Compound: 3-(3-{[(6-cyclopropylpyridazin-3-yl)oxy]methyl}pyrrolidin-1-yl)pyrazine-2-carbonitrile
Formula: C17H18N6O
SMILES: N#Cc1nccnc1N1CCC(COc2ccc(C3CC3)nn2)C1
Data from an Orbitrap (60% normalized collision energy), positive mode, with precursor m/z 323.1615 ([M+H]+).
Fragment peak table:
55.0539:23[C4H7+] 67.0539:13[C5H7+] 133.0504:100[C6H5N4+] 137.0705:21[C7H9N2O+] 143.0599:14[C9H7N2+] 159.0661:42[C8H7N4+] 170.0709:31[C10H8N3+] 187.0975:25[C10H11N4+]
